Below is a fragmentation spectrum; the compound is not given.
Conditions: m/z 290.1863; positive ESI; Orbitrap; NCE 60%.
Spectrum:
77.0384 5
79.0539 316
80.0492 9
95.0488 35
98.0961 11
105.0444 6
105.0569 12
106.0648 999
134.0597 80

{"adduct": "[M+H]+", "formula": "C16H23N3O2", "smiles": "CC(=O)N1CCC(CNC(=O)c2cc[nH]c2C2CC2)CC1"}
